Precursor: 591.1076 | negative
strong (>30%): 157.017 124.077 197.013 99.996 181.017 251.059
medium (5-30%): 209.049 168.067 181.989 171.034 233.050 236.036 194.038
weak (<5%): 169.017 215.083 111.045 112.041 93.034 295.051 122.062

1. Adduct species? [2M-H]-
2. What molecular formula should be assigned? C13H13ClN2O4
3. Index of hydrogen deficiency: 8
4. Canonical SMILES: Cc1oc(CN(C)C(=O)c2cc(Cl)c[nH]2)cc1C(=O)O
5. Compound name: 5-{[1-(4-chloro-1H-pyrrol-2-yl)-N-methylformamido]methyl}-2-methylfuran-3-carboxylic acid
6. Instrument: Bruker timsTOF Pro 2
7. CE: 60 eV
8. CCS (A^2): 232.0
